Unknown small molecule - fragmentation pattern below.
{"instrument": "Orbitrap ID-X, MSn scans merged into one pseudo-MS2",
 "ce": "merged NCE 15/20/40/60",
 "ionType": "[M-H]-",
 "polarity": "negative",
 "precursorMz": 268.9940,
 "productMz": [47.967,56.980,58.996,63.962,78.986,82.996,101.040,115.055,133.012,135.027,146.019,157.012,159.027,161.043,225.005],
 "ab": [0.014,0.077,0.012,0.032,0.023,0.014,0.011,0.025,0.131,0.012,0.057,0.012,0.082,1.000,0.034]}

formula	C11H10O4S2
groups	carboxylic acid; sulfone; benzene ring; thiophene
smiles	CS(=O)(=O)Cc1c(C(=O)O)sc2ccccc12
